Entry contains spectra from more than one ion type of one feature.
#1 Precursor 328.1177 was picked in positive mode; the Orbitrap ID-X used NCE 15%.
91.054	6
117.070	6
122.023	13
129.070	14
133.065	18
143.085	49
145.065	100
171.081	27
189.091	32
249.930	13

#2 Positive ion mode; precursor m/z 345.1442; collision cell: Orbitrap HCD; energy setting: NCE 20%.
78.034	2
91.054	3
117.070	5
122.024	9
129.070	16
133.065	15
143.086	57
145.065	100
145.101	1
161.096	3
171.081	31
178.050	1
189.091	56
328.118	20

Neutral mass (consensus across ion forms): 327.1104 from 328.1177 as [M+H]+; 327.1104 from 345.1442 as [M+NH4]+
Q: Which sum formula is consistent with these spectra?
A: C18H17NO5
Q: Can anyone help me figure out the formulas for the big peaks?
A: from the [M+H]+ precursor, 189.091 C12H13O2+, 171.081 C12H11O+, 145.065 C10H9O+, 143.085 C11H11+, 133.065 C9H9O+
Q: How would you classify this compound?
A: Nitrobenzenes
Q: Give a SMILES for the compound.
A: O=C1OC(COc2ccccc2[N+](=O)[O-])CC1Cc1ccccc1
Q: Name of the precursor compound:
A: 3BDO
